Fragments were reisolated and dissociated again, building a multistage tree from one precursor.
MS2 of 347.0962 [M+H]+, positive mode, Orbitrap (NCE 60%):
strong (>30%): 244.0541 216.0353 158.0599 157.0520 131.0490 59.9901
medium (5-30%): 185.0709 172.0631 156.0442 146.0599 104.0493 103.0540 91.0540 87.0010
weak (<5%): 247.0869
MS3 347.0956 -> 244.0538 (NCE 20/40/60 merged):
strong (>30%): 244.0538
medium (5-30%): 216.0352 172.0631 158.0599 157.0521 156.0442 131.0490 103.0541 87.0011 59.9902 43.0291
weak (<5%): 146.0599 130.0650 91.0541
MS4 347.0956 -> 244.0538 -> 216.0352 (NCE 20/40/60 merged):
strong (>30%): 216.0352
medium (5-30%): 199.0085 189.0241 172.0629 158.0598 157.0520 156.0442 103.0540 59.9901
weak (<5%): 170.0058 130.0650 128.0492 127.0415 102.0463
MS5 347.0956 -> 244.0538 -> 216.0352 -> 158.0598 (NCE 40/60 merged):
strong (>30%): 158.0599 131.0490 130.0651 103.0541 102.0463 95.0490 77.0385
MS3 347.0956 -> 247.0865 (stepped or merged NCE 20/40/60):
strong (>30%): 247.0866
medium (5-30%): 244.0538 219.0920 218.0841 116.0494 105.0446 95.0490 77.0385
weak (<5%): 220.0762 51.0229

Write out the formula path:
C19H15N4OS+ -(C7H5N)-> C12H10N3OS+ -(CH2N)-> C11H8N2OS+
FORMULA	C19H14N4OS
SMILES	Cc1c(-c2nnc3n2N=C(c2ccccc2)CS3)oc2ccccc12
